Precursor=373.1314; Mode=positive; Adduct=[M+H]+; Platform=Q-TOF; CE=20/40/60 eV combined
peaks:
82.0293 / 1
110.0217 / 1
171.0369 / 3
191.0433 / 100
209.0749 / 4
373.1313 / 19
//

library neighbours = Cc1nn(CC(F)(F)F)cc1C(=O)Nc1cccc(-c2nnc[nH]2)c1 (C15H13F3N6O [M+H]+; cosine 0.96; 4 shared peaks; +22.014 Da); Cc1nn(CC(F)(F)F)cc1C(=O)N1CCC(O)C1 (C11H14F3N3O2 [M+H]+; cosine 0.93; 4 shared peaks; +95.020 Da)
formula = C16H19F3N4OS
precursor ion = C16H20F3N4OS+
smiles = Cc1cnc(C2CCN(C(=O)c3cn(CC(F)(F)F)nc3C)CC2)s1
